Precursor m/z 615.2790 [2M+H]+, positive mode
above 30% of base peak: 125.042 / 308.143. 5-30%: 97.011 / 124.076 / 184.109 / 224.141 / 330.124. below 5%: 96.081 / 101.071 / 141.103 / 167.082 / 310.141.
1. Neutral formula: C15H21N3O2S
2. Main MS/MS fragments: 308.143 C15H22N3O2S+; 224.141 C11H18N3O2+; 184.109 C8H14N3O2+; 167.082 C8H11N2O2+; 125.042 C7H9S+; 124.076 C7H10NO+; 97.011 C5H5S+; 96.081 C6H10N+
3. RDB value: 7
4. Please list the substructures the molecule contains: lactam, urea, thiophene
5. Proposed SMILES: CCC(NC(=O)NC1CC(=O)N(C2CC2)C1)c1cccs1
6. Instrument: Bruker timsTOF Pro 2
7. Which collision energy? 20/40/60 eV combined
8. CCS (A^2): 238.7
